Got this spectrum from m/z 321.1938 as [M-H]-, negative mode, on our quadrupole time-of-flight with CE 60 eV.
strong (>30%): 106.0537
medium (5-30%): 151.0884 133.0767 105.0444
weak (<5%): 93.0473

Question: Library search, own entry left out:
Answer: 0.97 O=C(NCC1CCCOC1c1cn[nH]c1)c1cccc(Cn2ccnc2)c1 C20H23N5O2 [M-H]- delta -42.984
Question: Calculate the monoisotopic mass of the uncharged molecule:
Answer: 322.2005
Question: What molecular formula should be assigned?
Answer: C16H26N4O3
Question: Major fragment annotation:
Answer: 151.0884 C8H11N2O-; 133.0767 C8H9N2-; 106.0537 C6H6N2-; 105.0444 C6H5N2-
Question: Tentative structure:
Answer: CC(O)C1CCCN1C(=O)NCC1CCCOC1c1cn[nH]c1
Question: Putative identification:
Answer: (2R)-2-(1-hydroxyethyl)-N-{[(2RS,3SR)-2-(1H-pyrazol-4-yl)oxan-3-yl]methyl}pyrrolidine-1-carboxamide
